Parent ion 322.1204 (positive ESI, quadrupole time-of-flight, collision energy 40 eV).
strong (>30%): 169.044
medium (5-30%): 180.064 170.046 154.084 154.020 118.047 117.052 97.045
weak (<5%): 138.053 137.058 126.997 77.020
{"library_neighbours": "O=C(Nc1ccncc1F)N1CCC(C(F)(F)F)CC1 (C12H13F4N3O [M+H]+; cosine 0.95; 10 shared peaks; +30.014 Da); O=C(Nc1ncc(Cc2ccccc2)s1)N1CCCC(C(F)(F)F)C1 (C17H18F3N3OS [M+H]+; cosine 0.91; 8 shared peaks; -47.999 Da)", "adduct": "[M+H]+", "candidate_formulas": "C12H21Cl2N5O (+2.5 ppm), C13H18F3N3OS (+2.7 ppm), C13H16ClN7O (+8.2 ppm); 51 CHNOPSFCl formulas within 10 ppm", "formula": "C13H18F3N3OS", "fragments": "180.064 C7H9F3NO+, 169.044 C7H9N2OS+, 154.084 C6H11F3N+, 138.053 C5H7F3N+, 126.997 C4H3N2OS+, 118.047 C5H6F2N+, 117.052 C6H7F2+, 97.045 C6H6F+", "rdbe": "5", "smiles": "n1cc(C(C)C)sc1NC(=O)N1CCC(C(F)(F)F)CC1", "name": "N-[5-(propan-2-yl)-1,3-thiazol-2-yl]-4-(trifluoromethyl)piperidine-1-carboxamide"}
